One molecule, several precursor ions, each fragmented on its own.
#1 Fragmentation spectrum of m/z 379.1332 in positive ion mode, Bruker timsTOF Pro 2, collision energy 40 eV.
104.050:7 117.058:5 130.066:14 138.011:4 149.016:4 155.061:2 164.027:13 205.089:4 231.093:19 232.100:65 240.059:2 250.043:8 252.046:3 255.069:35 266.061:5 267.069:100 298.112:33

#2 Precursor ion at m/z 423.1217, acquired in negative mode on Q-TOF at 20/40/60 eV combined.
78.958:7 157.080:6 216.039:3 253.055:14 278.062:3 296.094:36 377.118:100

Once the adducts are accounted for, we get 378.1259 from 379.1332 as [M+H]+; 378.1235 from 423.1217 as [M+HCOO]-.
Best-fit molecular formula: C21H19ClN4O. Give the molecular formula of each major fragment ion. from the [M+H]+ precursor, 298.112 C17H17ClN3+, 267.069 C16H12ClN2+, 255.069 C15H12ClN2+, 250.043 C16H9ClN+, 232.100 C16H12N2+. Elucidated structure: C#CCNC(=O)N(C)Cc1cn(-c2ccccc2)nc1-c1ccc(Cl)cc1. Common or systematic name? 1-{[3-(4-chlorophenyl)-1-phenyl-1H-pyrazol-4-yl]methyl}-1-methyl-3-(prop-2-yn-1-yl)urea.
